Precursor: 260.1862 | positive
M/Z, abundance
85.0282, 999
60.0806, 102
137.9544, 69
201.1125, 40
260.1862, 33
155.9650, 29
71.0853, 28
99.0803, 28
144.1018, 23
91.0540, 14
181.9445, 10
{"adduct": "[M]+", "formula": "C13H26NO4+", "neutral_losses": "C3H9N (trimethylamine) to 201.1125", "class": "Fatty acid esters", "np_class": "Fatty acids > Fatty esters", "groups": "carboxylic acid; ester; quaternary ammonium", "name": "(R)-3-CARBOXY-2-(HEXANOYLOXY)-N,N,N-TRIMETHYLPROPAN-1-AMINIUM", "smiles": "CCCCCC(=O)OC(CC(=O)O)C[N+](C)(C)C", "reported_from": "Homo sapiens", "instrument": "Orbitrap ID-X", "collision_energy": "NCE 30"}
